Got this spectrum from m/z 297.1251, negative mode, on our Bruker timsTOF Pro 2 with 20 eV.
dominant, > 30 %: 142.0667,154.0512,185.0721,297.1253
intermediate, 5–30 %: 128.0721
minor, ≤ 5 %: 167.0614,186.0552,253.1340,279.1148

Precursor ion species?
[M-H]-
Which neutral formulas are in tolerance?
C17H18N2O3 (+2.1 ppm), C15H15FN6 (-6.2 ppm), C17H21ClF2 (+8.0 ppm), C14H22N2O3S (-9.2 ppm); 32 CHNOPSFCl formulas within 10 ppm
Which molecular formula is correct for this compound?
C17H18N2O3
Top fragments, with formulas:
185.0721 C11H9N2O-; 154.0512 C7H8NO3-; 142.0667 C10H8N-
Assigned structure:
O=C(NC1CCCC1C(=O)O)c1ccc(-c2ccccc2)[nH]1
Name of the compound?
rac-(1R,2S)-2-(5-phenyl-1H-pyrrole-2-amido)cyclopentane-1-carboxylic acid
